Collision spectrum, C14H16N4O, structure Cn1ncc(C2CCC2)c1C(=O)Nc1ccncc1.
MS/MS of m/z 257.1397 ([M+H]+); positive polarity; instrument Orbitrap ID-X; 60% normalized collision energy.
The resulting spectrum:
66.0335 = 11 C4H4N+, 80.0491 = 20 C5H6N+, 91.0539 = 9, 93.0570 = 24 C6H7N+, 94.0648 = 29, 95.0600 = 13 C5H7N2+, 96.0440 = 30, 106.0648 = 11 C7H8N+, 107.0600 = 21 C6H7N2+, 108.0804 = 18, 119.0600 = 9 C7H7N2+, 120.0678 = 10 C7H8N2+, 121.0392 = 20 C6H5N2O+, 135.0549 = 100 C7H7N2O+, 135.0913 = 19 C8H11N2+
